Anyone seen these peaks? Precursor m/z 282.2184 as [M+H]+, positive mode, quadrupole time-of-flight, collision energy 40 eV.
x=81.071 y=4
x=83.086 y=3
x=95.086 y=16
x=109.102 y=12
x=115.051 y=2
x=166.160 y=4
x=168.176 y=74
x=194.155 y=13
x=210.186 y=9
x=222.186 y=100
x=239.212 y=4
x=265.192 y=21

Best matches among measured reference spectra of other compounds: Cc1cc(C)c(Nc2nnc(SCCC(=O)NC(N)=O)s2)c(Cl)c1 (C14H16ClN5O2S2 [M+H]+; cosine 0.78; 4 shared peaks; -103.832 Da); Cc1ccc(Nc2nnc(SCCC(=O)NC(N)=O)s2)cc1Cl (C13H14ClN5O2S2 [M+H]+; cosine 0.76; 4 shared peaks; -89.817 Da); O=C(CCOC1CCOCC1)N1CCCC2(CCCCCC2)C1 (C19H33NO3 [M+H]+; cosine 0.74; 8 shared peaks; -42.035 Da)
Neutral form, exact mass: 281.2103
Molecular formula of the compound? C15H27N3O2
Elemental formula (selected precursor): C15H28N3O2+
Which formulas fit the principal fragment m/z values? 265.192 C15H25N2O2+; 222.186 C14H24NO+; 210.186 C13H24NO+; 194.155 C12H20NO+; 168.176 C11H22N+; 166.160 C11H20N+; 109.102 C8H13+; 95.086 C7H11+
Which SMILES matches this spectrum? NC(=O)NCCC(=O)N1CCCC2(CCCCCC2)C1
Best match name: (3-{2-azaspiro[5.6]dodecan-2-yl}-3-oxopropyl)urea
